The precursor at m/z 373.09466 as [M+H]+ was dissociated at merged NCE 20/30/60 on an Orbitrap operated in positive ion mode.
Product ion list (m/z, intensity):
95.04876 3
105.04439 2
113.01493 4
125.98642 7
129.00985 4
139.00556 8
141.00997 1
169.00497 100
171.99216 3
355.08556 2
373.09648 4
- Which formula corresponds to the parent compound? C19H17ClN2O4
- Proposed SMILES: COc1cccc(-c2cc(CNC(=O)c3cc(Cl)ccc3OC)no2)c1
